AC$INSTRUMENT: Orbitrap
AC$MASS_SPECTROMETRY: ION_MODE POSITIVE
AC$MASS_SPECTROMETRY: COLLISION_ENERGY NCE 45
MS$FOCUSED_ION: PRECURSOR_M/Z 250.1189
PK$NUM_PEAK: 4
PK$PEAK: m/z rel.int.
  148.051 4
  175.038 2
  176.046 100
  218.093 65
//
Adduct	[M+H]+
Candidate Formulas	C12H15N3O3 (+1.1 ppm), C10H17F2N3S (+2.0 ppm), C9H16FN3O4 (-3.5 ppm), C7H16ClN7O (+4.6 ppm)
Formula	C12H15N3O3
Fragments	218.093 C11H12N3O2+; 176.046 C8H6N3O2+; 148.051 C7H6N3O+
Class	Benzimidazoles / 2-benzimidazolylcarbamic acid esters
Name	Oxibendazole
Smiles	CCCOc1ccc2nc(NC(=O)OC)[nH]c2c1
